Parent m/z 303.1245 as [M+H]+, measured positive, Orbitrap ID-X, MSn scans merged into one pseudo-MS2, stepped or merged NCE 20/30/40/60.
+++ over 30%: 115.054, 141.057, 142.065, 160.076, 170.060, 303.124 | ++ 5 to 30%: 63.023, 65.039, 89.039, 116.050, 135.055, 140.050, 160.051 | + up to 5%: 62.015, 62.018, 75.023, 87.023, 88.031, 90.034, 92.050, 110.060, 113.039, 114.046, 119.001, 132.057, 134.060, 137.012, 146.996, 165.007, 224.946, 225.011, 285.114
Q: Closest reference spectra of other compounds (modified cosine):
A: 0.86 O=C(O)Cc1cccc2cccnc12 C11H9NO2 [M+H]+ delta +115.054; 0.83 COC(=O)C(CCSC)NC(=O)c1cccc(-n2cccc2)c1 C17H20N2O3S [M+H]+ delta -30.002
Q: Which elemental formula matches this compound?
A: C18H14N4O
Q: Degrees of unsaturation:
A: 14
Q: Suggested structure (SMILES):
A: O=C(Nc1nc2ccccc2[nH]1)c1cccc(-n2cccc2)c1
Q: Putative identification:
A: MKI-1
